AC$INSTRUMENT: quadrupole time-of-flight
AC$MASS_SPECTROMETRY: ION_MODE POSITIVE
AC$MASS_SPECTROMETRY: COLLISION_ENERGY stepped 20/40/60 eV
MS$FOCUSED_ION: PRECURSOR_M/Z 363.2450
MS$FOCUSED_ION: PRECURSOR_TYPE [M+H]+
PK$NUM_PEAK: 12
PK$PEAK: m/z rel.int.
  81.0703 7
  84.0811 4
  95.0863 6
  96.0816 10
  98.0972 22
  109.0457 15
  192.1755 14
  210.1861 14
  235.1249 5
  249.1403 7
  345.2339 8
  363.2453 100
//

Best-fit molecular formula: C21H31FN2O2
Fragment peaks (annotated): 345.2339 C21H30FN2O+, 249.1403 C14H18FN2O+, 210.1861 C13H24NO+, 109.0457 C7H6F+, 98.0972 C6H12N+, 96.0816 C6H10N+, 95.0863 C7H11+, 81.0703 C6H9+
Compound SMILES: O=C(CN1CCCCC1C1CC(C)CCC1O)NCc1ccccc1F
